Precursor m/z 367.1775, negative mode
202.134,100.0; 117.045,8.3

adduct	[M+HCOO]-
candidate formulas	C19H22N4O (-0.2 ppm), C15H27FO6 (+0.4 ppm), C16H23FN4O2 (-3.7 ppm), C14H22F4N4 (+3.8 ppm), C18H26O5 (+4.0 ppm); 13 CHNOPSFCl formulas within 5 ppm
formula	C19H22N4O
fragments	117.045 C7H5N2-
smiles	CCC(C)C(NC(=O)Nc1ccccc1)c1nc2ccccc2[nH]1
instrument	Orbitrap ID-X
collision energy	60% (normalized)
